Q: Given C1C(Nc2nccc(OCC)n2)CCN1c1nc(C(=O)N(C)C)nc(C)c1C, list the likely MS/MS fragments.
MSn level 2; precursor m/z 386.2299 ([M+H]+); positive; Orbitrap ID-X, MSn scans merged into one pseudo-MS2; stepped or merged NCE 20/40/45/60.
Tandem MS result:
# Ion m/z|Relative
53.039|136
84.056|199
96.044|91
108.056|174
112.050|118
117.057|146
136.051|933
142.053|115
163.098|123
164.082|958
174.103|925
192.113|855
247.155|999
285.146|788
358.198|114
386.230|716
